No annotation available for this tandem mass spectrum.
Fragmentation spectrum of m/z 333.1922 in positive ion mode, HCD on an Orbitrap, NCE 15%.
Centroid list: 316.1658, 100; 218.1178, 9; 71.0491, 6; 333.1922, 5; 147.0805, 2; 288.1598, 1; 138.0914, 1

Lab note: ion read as [M+H]+, so M = 333.1922 - 1.0073 = 332.1849 Da.
Candidate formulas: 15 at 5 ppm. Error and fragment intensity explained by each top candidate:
C17H24N4O3 +0.2 ppm, 100%
C10H24N10OS -1.8 ppm, 100%
C12H27F3N4OS -2.5 ppm, 97%
C12H25ClN8O +2.8 ppm, 98%
C11H25N8O2P +3.4 ppm, 100%
Fragment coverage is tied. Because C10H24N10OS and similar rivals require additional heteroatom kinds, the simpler C17H24N4O3 is chosen (+0.2 ppm; RDBE 8).
The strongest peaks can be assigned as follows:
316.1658 C17H22N3O3+, loss of ammonia (H3N)
71.0491 C4H7O+, loss of C13H18N4O2
Substructures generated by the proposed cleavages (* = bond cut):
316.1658 *C(c1cn(CC(O)COc2ccccc2C)nn1)C1CCCO1
71.0491 *C1CCCO1
With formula C17H24N4O3, the structure that explains the spectrum is Cc1ccccc1OCC(O)Cn1cc(C(N)C2CCCO2)nn1.
